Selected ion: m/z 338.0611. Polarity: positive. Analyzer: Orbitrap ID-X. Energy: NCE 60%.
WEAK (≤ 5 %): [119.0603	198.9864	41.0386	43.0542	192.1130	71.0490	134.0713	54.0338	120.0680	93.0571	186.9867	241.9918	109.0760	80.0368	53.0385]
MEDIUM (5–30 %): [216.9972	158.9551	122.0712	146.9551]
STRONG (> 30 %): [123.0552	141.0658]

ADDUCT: [M+H]+
FORMULA: C13H16BrN5O
SMILES: Cc1cc(C(=O)N2CC(Cn3cc(Br)cn3)C2)nn1C
